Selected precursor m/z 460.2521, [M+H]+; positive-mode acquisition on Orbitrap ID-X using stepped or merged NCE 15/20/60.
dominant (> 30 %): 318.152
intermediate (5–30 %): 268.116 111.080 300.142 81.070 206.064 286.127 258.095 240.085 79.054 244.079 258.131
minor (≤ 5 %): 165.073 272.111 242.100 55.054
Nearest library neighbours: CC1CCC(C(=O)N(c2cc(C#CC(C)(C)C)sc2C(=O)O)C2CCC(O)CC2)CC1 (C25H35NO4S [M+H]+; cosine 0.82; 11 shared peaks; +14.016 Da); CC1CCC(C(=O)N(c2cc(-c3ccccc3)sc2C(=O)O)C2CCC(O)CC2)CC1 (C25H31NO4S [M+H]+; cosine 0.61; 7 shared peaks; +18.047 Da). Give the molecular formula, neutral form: C26H37NO4S. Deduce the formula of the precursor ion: C26H38NO4S+. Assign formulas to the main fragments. 318.152 C18H24NO2S+; 268.116 C17H18NS+; 111.080 C7H11O+. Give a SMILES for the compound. COC1CCC(N(C(=O)C2CCC(C)CC2)c2cc(C3=CCCCC3)sc2C(=O)O)CC1.
